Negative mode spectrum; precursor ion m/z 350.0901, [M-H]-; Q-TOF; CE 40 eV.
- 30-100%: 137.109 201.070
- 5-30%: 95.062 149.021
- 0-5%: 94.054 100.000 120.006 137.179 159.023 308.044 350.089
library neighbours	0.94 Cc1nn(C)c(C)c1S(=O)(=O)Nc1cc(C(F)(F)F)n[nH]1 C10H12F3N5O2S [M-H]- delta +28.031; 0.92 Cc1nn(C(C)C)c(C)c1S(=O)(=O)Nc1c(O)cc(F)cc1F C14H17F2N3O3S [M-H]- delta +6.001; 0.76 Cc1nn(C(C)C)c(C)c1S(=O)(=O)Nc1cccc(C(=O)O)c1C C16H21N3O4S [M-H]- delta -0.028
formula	C12H16F3N5O2S
fragments	201.070 C8H13N2O2S-, 159.023 C5H7N2O2S-, 137.109 C8H13N2-, 95.062 C5H7N2-
groups	sulfonamide, pyrazole, trifluoromethyl
name	3,5-dimethyl-1-(propan-2-yl)-N-[3-(trifluoromethyl)-1H-pyrazol-5-yl]-1H-pyrazole-4-sulfonamide
smiles	Cc1nn(C(C)C)c(C)c1S(=O)(=O)Nc1cc(C(F)(F)F)n[nH]1
